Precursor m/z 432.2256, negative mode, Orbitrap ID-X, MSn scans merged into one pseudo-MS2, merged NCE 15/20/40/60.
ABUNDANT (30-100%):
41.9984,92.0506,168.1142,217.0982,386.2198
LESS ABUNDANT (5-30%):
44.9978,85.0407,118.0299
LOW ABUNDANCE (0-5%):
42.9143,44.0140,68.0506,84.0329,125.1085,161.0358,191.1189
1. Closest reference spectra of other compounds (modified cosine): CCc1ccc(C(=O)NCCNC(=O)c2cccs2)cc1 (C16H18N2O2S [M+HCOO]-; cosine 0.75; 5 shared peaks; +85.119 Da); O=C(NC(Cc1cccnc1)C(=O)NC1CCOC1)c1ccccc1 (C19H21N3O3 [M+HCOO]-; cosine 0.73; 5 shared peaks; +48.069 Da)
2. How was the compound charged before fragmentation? [M+HCOO]-
3. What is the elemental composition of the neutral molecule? C20H29N5O3
4. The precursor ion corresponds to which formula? C21H30N5O5-
5. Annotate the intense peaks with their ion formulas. 386.2198 C20H28N5O3-, 217.0982 C12H13N2O2-, 168.1142 C8H14N3O-, 92.0506 C6H6N-, 41.9984 CNO-
6. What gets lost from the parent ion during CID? CH2O2 (formic acid from the adduct) to 386.2198
7. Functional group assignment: amide; urea; benzene ring; piperidine
8. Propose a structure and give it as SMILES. CC(C)(C)NC(=O)c1cccc(NC(=O)N2CCC(N3CCNC3=O)CC2)c1
